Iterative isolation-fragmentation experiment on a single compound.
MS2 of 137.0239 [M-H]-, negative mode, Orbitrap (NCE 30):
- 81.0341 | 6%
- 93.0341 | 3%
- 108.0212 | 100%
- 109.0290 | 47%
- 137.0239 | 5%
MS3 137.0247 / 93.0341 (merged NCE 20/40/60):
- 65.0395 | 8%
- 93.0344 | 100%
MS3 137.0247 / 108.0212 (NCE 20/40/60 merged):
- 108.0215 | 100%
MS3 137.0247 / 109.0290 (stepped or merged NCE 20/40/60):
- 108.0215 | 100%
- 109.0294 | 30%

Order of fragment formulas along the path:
C7H5O3-, minus CO2 gives C6H5O-
C7H5O3-, minus CHO gives C6H4O2-
C7H5O3-, minus CO gives C6H5O2-
1. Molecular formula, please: C7H6O3
2. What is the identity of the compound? 2,5-Dihydroxybenzaldehyde
3. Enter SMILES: Oc1ccc(O)c(C=O)c1
4. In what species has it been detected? Penicillium griseofulvum, Homo sapiens, among others
